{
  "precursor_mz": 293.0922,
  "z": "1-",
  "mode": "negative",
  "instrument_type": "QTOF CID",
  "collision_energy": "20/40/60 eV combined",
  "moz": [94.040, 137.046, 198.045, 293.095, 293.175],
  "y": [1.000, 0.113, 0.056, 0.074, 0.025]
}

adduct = [M-H]-
candidate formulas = C12H15ClN6O (-0.4 ppm), C11H19ClF4O2 (-5.1 ppm), C10H20ClN4O2P (-6.0 ppm), C6H17ClF2N6O3 (-8.1 ppm), C16H19ClO3 (-9.5 ppm); 38 CHNOPSFCl formulas within 10 ppm
formula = C12H15ClN6O
groups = amide; pyrimidine; aryl chloride
smiles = c1nc(C(C)C)nc(C(=O)NC(C)c2nc[nH]n2)c1Cl
